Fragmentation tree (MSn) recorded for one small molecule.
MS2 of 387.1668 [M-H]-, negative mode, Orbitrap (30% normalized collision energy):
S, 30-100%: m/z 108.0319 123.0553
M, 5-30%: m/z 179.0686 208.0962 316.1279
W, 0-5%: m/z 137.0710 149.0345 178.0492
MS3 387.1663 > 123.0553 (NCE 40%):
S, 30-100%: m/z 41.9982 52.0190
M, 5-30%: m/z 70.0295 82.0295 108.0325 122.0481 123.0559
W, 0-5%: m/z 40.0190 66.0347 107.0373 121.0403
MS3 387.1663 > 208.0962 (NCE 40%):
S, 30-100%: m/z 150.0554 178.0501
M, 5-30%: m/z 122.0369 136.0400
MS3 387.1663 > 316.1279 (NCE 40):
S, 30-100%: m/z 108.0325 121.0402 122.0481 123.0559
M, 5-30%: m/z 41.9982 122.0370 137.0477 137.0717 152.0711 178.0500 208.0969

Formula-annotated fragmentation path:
C19H23N4O5- -(C10H11O3)-> C9H12N4O2-
C19H23N4O5- -(C3H5NO)-> C16H18N3O4-
{"formula": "C19H24N4O5", "smiles": "CCNC(=O)Nc1ccc(OCC(=O)NCc2cc(OC)cc(OC)c2)nc1", "name": "N-[(3,5-DIMETHOXYPHENYL)METHYL]-2-({5-[(ETHYLCARBAMOYL)AMINO]PYRIDIN-2-YL}OXY)ACETAMIDE"}
